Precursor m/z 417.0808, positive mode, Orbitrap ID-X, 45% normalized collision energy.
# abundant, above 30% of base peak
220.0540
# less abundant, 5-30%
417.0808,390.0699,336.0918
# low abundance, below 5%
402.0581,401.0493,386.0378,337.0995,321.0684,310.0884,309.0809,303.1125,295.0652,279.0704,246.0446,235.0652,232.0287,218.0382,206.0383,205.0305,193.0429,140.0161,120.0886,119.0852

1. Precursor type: [M+H]+
2. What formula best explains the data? C17H16N6O3S2
3. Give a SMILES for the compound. CN1C(=O)c2sccc2N(C)c2nc(Nc3ccc(S(N)(=O)=O)cc3)ncc21
4. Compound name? XMU-MP-1
